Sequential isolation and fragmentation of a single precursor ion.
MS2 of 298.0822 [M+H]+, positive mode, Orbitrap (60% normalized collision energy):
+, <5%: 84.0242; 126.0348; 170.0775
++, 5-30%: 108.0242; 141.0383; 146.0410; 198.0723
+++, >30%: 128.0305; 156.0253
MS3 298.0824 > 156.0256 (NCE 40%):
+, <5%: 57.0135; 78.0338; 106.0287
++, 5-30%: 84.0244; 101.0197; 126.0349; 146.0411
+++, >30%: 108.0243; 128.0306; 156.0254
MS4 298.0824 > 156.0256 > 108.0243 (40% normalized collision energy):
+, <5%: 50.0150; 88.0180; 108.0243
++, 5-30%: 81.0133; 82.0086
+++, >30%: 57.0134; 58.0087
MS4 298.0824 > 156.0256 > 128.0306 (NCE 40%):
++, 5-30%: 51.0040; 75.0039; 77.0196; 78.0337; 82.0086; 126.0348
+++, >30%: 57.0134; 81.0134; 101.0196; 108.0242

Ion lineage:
C13H14F2N3OS+ -(C6H10N2S)-> C7H4F2NO+ -(CHFO)-> C6H3FN+
C13H14F2N3OS+ -(C6H10N2S)-> C7H4F2NO+ -(CO)-> C6H4F2N+
Formula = C13H13F2N3OS
Smiles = CCCNc1c(F)cc(C(=O)Nc2nccs2)cc1F
